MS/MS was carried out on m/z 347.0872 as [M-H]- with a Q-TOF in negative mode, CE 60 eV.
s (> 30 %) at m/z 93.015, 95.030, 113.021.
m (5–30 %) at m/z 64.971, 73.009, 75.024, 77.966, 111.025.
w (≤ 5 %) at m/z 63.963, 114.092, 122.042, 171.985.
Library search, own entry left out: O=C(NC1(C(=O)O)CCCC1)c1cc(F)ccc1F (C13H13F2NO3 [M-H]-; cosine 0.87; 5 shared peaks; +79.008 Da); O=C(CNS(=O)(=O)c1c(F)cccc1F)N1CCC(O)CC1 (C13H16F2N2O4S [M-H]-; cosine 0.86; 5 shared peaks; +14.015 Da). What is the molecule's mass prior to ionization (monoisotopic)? 348.0955. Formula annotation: C14H18F2N2O4S. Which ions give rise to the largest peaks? 113.021 C6H3F2-, 95.030 C6H4F-, 93.015 C6H2F-. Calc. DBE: 6. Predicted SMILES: O=C(CNS(=O)(=O)c1c(F)cccc1F)NCC1(O)CCCC1.
